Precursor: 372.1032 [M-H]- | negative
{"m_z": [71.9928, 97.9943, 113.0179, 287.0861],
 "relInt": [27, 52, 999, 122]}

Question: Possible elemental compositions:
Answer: C12H22Cl2F5N3 (-1.7 ppm), C18H19N3O4S (+2.3 ppm), C18H22ClF2NOS (+7.0 ppm), C8H20F4N5O5P (-9.0 ppm); 114 CHNOPSFCl formulas within 10 ppm
Question: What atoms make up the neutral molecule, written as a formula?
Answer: C18H19N3O4S
Question: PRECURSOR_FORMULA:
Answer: C18H18N3O4S-
Question: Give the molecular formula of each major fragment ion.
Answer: 113.0179 C4H5N2S-
Question: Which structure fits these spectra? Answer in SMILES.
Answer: CC(c1ccccc1)N1CC(C(=O)NCc2nc(C(=O)O)cs2)CC1=O
Question: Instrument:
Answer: Bruker timsTOF Pro 2
Question: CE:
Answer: 40 eV
Question: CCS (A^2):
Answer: 184.5
